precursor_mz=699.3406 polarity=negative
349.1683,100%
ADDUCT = [2M-H]-
NEUTRAL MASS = 350.1743
FORMULA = C20H22N4O2
FRAGMENTS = 349.1683 C20H21N4O2-
INSTRUMENT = Bruker timsTOF Pro 2
COLLISION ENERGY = 20 eV
CCS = 264.1
